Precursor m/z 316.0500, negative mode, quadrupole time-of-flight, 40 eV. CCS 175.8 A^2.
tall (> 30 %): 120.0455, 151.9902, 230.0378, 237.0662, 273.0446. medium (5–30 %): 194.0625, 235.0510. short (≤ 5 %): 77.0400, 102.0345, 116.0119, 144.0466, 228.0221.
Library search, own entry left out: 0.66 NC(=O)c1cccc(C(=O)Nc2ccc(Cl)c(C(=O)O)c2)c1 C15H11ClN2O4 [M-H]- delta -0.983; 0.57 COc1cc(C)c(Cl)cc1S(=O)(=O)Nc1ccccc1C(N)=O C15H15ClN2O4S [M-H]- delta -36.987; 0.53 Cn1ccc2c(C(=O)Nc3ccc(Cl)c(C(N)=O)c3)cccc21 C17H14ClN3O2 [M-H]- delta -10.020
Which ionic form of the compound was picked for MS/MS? [M-H]-
What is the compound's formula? C15H12ClN3O3
RDBE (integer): 11
Identify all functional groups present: amide; benzene ring; aryl chloride
Which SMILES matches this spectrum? NC(=O)c1cccc(C(=O)Nc2ccc(Cl)c(C(N)=O)c2)c1
